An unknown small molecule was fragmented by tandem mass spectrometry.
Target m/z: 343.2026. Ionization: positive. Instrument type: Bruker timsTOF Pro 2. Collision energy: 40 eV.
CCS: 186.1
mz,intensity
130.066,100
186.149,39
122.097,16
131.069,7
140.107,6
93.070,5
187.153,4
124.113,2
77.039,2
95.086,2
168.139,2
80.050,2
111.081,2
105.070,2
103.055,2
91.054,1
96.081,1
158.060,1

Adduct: [M+H]+
Formula: C20H26N2O3
Smiles: c1ccc2c(CC(=O)N3CCC4(CC3)C(O)CC4OCC)c[nH]c2c1
